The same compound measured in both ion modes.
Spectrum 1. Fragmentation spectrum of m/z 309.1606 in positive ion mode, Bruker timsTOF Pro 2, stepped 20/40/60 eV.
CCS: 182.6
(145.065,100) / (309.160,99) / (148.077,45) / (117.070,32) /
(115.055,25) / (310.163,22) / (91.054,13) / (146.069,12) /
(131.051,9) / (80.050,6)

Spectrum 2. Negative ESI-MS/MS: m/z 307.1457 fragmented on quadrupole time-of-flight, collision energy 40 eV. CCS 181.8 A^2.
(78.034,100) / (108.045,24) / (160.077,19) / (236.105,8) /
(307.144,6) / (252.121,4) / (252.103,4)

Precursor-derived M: 308.1533 from 309.1606 as [M+H]+; 308.1530 from 307.1457 as [M-H]-.
Chemical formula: C19H20N2O2
Note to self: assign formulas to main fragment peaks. from the [M-H]- precursor, 252.103 C16H14NO2-; 160.077 C10H10NO-; 108.045 C6H6NO-; 78.034 C5H4N-
Can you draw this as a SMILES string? O=C(NC1CCOC1c1cccnc1)c1ccc2c(c1)CCC2
